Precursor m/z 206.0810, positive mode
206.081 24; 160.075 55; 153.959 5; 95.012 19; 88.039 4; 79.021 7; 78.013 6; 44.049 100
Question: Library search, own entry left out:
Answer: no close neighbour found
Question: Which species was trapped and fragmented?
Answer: [M+H-H2O]+
Question: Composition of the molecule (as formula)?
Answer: C11H13NO4
Question: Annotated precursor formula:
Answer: C11H12NO3+
Question: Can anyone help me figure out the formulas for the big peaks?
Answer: 160.075 C10H10NO+; 95.012 C5H3O2+; 44.049 C2H6N+
Question: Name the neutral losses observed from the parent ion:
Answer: CH2O2 (formic acid (or H2O + CO)) to 160.075
Question: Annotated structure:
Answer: O=C(O)C1CCN(C(=O)c2ccco2)CC1
Question: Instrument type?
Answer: Orbitrap ID-X
Question: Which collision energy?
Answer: NCE 30
